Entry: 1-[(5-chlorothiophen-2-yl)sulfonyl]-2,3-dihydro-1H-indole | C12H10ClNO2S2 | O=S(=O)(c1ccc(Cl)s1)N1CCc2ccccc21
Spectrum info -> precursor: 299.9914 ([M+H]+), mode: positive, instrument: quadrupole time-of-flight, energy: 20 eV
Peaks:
low abundance (<5%): 189.983 | less abundant (5-30%): 134.060 / 182.026 [C8H8NO2S+] / 299.993 [C12H11ClNO2S2+] | abundant (>30%): 118.066 [C8H8N+] / 119.074 [C8H9N+]
